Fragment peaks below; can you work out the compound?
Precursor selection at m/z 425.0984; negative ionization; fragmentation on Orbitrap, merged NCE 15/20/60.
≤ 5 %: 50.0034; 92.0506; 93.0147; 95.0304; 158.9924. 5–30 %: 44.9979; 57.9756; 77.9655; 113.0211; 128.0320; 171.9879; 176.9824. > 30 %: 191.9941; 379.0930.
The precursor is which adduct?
[M+HCOO]-
From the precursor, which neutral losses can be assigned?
CH2O2 (formic acid from the adduct) to 379.0930
Top-ranked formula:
C18H18F2N2O3S
Write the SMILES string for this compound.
O=C(Nc1ccccc1)C1CCN(S(=O)(=O)c2cccc(F)c2F)CC1
Name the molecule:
1-(2,3-difluorobenzenesulfonyl)-N-phenylpiperidine-4-carboxamide
